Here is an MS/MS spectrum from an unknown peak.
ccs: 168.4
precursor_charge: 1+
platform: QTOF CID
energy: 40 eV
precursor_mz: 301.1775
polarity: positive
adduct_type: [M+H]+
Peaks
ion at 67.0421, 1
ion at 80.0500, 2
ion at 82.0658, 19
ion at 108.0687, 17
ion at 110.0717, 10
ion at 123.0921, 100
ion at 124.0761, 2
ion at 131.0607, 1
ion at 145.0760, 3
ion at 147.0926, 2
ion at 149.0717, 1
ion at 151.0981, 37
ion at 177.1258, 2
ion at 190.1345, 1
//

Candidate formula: C15H20N6O. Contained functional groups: amide, tertiary amine, pyridine. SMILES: CCc1cnccc1NC(=O)C1Cn2c(C)nnc2CN1C.
